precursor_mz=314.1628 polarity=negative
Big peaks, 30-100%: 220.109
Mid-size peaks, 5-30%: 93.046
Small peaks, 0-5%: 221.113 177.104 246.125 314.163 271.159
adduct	[M-H]-
neutral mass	315.1695
candidate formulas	C8H23ClFN9O (+0.8 ppm), C16H21N5O2 (+1.7 ppm), C9H26FN7S2 (+8.1 ppm), C13H25N5O2S (-8.9 ppm), C9H26N5O5P (+9.3 ppm); 24 CHNOPSFCl formulas within 10 ppm
formula	C16H21N5O2
fragments	246.125 C13H16N3O2-, 220.109 C11H14N3O2-, 177.104 C10H13N2O-, 93.046 C5H5N2-
rdbe	9
smiles	CC(NC(=O)N1CCN(c2cccc(O)c2)CC1)c1cn[nH]c1
instrument	Bruker timsTOF Pro 2
collision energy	20 eV
ccs	183.6
